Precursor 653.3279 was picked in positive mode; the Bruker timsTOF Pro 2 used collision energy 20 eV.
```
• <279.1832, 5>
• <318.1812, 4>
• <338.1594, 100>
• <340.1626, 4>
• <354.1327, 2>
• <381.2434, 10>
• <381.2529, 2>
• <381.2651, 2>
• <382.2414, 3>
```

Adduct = [2M+Na]+
Neutral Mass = 315.1695
Formula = C16H21N5O2
Rdbe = 9
